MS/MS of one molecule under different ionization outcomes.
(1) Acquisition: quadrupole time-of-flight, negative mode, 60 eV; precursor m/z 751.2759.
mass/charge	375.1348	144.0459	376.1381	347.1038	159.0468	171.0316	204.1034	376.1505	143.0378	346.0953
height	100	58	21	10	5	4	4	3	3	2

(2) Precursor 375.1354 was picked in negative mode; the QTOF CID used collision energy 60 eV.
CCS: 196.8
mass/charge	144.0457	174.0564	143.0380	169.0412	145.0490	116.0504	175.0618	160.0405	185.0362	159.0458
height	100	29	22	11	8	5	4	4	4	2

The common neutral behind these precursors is 376.1416 from 751.2759 as [2M-H]-; 376.1427 from 375.1354 as [M-H]-.
1. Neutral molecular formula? C22H20N2O4
2. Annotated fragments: from the [2M-H]- precursor, 375.1348 C22H19N2O4-; 347.1038 C20H15N2O4-; 204.1034 C12H14NO2-; 159.0468 C10H7O2-; 144.0459 C9H6NO-
3. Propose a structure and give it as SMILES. CCOc1cccc2cc(C(C)NC(=O)c3c[nH]c(=O)c4ccccc34)oc12
